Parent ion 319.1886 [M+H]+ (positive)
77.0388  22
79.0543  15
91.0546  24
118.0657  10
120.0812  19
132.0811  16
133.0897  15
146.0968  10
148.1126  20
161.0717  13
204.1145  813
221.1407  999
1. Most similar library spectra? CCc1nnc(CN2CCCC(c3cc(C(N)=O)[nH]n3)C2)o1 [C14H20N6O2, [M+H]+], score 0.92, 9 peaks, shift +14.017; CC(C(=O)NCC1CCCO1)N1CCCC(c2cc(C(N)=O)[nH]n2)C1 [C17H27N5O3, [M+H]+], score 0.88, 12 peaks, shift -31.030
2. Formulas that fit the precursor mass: C15H22N6O2 (+2.8 ppm), C12H26ClF3N4 (+4.8 ppm), C10H23ClN10 (+5.5 ppm); 26 CHNOPSFCl formulas within 10 ppm
3. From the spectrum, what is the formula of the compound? C15H22N6O2
4. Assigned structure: CCc1nnc(C(C)N2CCCC(c3cc(C(N)=O)[nH]n3)C2)o1
5. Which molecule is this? 3-{1-[1-(5-ethyl-1,3,4-oxadiazol-2-yl)ethyl]piperidin-3-yl}-1H-pyrazole-5-carboxamide
6. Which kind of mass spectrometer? Bruker timsTOF Pro 2
7. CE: stepped 20/40/60 eV
8. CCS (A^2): 180.2
